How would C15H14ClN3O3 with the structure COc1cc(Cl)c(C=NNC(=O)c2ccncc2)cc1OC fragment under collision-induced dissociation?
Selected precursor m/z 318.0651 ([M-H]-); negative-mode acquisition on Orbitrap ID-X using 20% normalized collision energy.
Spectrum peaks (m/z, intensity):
[182.001,20]
[275.035,3]
[303.041,11]
[318.064,100]
